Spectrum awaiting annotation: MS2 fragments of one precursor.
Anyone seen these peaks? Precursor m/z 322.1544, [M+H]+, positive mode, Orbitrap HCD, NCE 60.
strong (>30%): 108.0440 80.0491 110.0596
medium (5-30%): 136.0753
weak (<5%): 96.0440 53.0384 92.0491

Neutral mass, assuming [M+H]+: 322.1544 - 1.0073 = 321.1471 Da.
A 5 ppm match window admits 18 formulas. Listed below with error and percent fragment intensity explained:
C11H23N5O4S +0.2 ppm, 100%
C9H17F2N9O2 -0.6 ppm, 100%
C19H19N3O2 -1.9 ppm, 100%
C14H19F4N3O +2.2 ppm, 100%
Fragment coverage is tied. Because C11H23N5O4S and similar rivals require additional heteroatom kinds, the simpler C19H19N3O2 is chosen (-1.9 ppm; RDBE 12).
MS2 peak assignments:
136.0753 C8H10NO+, loss of C11H10N2O
110.0596 C6H8NO+, loss of C13H12N2O
108.0440 C6H6NO+, loss of C13H14N2O
96.0440 C5H6NO+, loss of C14H14N2O
80.0491 C5H6N+, loss of C14H14N2O2
Substructure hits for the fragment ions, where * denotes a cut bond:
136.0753 *Cc1cccnc1OCC
96.0440 *Oc1ncccc1*
80.0491 *c1cccnc1*
Top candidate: N-[(2-ETHOXYPYRIDIN-3-YL)METHYL]-N-METHYLQUINOLINE-2-CARBOXAMIDE, C19H19N3O2, SMILES CCOc1ncccc1CN(C)C(=O)c1ccc2ccccc2n1
